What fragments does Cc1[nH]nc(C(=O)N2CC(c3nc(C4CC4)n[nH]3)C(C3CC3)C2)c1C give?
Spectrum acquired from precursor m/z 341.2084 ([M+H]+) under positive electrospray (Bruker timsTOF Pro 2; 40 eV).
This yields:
110.0718 (5) [C5H8N3+]  110.0969 (4) [C7H12N+]  123.0560 (100) [C6H7N2O+]  136.0877 (3) [C7H10N3+]  148.0882 (3) [C8H10N3+]  176.1194 (3) [C10H14N3+]  188.1192 (3) [C11H14N3+]  190.1349 (37) [C11H16N3+]  202.1347 (4) [C12H16N3+]  219.1614 (41) [C12H19N4+]
